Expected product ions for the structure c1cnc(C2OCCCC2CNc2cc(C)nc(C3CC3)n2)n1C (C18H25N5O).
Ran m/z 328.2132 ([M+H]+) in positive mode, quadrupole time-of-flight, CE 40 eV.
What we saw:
MZ	rel. int.
83.060	4
95.061	7
96.068	2
97.065	5
111.056	16
121.076	4
122.084	4
133.076	9
149.108	11
150.106	4
151.087	4
162.103	72
167.118	100
179.118	84
311.187	3
328.213	4
Collision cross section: 184.1
